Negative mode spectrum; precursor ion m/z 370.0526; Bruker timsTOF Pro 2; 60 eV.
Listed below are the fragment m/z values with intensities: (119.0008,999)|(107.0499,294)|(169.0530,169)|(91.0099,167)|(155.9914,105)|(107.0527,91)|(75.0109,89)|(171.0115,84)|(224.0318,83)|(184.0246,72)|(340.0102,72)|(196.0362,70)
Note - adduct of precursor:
[M-H]-
State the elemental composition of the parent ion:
C16H17ClNO5S-
Give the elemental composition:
C16H18ClNO5S
In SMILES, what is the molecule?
COc1cc(NS(=O)(=O)c2cc(C)ccc2OC)c(OC)cc1Cl
